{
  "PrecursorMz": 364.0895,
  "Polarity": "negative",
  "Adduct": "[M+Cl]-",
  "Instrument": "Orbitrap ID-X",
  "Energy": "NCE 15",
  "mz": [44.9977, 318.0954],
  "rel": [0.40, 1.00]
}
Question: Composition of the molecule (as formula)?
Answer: C17H19N3O2S
Question: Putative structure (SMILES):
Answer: Cn1cc(C(O)CNC(=O)NCc2cccs2)c2ccccc21
